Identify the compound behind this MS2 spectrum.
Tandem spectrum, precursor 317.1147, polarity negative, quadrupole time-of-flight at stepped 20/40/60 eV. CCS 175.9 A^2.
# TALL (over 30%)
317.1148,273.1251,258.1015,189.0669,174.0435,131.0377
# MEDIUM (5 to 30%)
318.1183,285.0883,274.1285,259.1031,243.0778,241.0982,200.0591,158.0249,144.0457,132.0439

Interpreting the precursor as [M-H]- gives M = 317.1147 + 1.0073, i.e. 318.1220 Da.
Entry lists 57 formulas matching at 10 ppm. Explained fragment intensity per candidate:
C9H18N8O3S -0.9 ppm, 71%
C16H18N2O5 +1.3 ppm, 91%
C14H20F2N2O2S +2.0 ppm, 84%
C9H15FN8O4 +6.1 ppm, 72%
The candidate C16H18N2O5 wins on explained fragment intensity; error +1.3 ppm, RDBE 9.
So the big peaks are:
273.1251 C15H17N2O3-, loss of carbon dioxide (CO2)
258.1015 C14H14N2O3-, loss of C2H3O2
189.0669 C10H9N2O2-, loss of C6H8O3
174.0435 C9H6N2O2-, loss of C7H11O3
158.0249 C9H4NO2-, loss of C7H13NO3
144.0457 C9H6NO-, loss of C7H11NO4
131.0377 C8H5NO-, loss of C8H12NO4
Each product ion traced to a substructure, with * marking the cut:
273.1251 *C1(OC)CCN(C(=O)c2cc3cc(OC)ccc3[nH]2)C1
189.0669 *N(*)C(=O)c1cc2cc(OC)ccc2[nH]1
158.0249 *Oc1ccc2[nH]c(C(*)=O)cc2c1
144.0457 *c1cc2cc(OC)ccc2[nH]1
Best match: 3-methoxy-1-(5-methoxy-1H-indole-2-carbonyl)pyrrolidine-3-carboxylic acid (C16H18N2O5), SMILES COc1ccc2[nH]c(C(=O)N3CCC(OC)(C(=O)O)C3)cc2c1
